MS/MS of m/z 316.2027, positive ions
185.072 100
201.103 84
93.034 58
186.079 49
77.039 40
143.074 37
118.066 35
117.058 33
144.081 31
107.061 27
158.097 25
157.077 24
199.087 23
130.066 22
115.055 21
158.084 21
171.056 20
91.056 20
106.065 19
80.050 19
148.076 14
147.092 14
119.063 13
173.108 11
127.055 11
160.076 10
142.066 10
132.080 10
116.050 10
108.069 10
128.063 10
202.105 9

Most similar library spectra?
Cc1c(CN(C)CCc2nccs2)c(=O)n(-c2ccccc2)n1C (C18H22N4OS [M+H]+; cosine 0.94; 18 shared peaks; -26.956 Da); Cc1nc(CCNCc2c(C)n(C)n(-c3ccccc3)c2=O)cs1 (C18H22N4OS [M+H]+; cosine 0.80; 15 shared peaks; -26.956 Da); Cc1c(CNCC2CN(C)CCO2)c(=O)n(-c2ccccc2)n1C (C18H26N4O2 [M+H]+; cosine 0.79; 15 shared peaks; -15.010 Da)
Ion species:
[M+H]+
What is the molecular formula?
C18H25N3O2
MS2 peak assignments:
201.103 C12H13N2O+, 185.072 C11H9N2O+, 77.039 C6H5+
Which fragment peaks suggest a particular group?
77.039 = phenyl
Structural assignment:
Cc1c(CNCCC2CCCO2)c(=O)n(-c2ccccc2)n1C
Which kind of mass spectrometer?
Bruker timsTOF Pro 2
Which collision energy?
60 eV
Collision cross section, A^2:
180.4
